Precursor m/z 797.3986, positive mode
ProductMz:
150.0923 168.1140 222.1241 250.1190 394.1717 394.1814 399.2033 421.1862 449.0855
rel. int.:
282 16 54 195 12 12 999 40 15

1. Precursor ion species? [2M+H]+
2. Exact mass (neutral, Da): 398.1954
3. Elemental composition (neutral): C21H26N4O4
4. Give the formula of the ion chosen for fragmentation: C42H53N8O8+
5. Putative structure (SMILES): COc1ccc(C)cc1N1CC(C(=O)Nc2cnn(CC3CCCO3)c2)CC1=O
6. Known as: 1-(2-methoxy-5-methylphenyl)-5-oxo-N-{1-[(oxolan-2-yl)methyl]-1H-pyrazol-4-yl}pyrrolidine-3-carboxamide
7. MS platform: Bruker timsTOF Pro 2
8. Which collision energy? stepped 20/40/60 eV
9. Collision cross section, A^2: 277.2
